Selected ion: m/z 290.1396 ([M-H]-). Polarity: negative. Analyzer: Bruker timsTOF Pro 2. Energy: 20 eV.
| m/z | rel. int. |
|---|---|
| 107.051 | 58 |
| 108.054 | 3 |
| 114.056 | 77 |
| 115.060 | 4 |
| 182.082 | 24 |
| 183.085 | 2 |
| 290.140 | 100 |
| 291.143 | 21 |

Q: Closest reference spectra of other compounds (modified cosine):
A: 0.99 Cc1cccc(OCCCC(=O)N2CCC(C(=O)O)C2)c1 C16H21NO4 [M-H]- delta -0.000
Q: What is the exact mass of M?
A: 291.1471
Q: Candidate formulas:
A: C16H21NO4 (-0.6 ppm), C11H22ClN5O2 (+2.3 ppm), C9H21N7O2S (-3.0 ppm), C9H18FN7O3 (+4.7 ppm); 16 CHNOPSFCl formulas within 10 ppm
Q: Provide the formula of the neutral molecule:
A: C16H21NO4
Q: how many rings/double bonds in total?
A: 7
Q: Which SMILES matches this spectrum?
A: Cc1ccccc1OCCCC(=O)N1CCC(C(=O)O)C1
